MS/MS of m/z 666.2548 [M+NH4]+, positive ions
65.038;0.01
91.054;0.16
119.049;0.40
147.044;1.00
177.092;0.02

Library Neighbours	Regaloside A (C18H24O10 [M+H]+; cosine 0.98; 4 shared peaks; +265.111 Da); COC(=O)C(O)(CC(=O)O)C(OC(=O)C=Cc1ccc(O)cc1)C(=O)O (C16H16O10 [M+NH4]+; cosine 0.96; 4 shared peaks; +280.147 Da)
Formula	C35H36O12
Class	Cinnamic acids and derivatives / Hydroxycinnamic acids and derivatives
Name	feroxin B
Smiles	CC1CC(OC2OC(COC(=O)C=Cc3ccc(O)cc3)C(OC(=O)C=Cc3ccc(O)cc3)C(O)C2O)Cc2cc(O)cc(O)c21
Instrument	Orbitrap ID-X
Collision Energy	60% (normalized)
